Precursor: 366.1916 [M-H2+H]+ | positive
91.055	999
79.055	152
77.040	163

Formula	C20H25N5O2
Smiles	NC(=O)Cn1cc(NC(=O)C23CCCC2CN(Cc2ccccc2)C3)cn1
Instrument	Bruker timsTOF Pro 2
Collision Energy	60 eV
Ccs	185.9
